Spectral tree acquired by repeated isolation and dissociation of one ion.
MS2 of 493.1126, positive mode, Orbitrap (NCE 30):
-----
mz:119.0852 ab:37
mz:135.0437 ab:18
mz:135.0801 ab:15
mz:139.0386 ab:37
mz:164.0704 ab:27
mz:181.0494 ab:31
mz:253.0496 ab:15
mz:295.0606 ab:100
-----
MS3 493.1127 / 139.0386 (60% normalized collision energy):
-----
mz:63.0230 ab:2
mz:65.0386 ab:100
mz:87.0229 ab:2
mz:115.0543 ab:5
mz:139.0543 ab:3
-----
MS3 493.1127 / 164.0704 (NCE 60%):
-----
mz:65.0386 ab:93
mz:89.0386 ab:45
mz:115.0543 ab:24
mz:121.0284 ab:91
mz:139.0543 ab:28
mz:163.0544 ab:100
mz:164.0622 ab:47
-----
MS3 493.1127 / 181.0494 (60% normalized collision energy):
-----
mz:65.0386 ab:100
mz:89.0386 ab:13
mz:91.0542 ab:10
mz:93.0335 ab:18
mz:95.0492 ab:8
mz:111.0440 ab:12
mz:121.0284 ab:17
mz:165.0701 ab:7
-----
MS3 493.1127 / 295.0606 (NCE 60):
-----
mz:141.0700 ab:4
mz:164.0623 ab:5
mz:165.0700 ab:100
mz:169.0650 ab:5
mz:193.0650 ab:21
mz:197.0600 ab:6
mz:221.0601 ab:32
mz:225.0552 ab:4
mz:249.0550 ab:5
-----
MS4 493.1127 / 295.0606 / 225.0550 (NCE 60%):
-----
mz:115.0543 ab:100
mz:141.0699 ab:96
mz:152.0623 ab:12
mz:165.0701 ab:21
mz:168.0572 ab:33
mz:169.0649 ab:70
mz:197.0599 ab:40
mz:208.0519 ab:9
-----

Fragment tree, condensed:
C26H21O10+, minus C17H12O6 gives C9H9O4+
C26H21O10+, minus C9H10O5 gives C17H11O5+, minus C3H2O2 gives C14H9O3+
Q: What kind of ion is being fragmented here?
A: [M+H]+
Q: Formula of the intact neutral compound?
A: C26H20O10
Q: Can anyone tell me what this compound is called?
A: Salvianolic acid C
Q: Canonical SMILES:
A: O=C(C=Cc1ccc(O)c2oc(-c3ccc(O)c(O)c3)cc12)OC(Cc1ccc(O)c(O)c1)C(=O)O
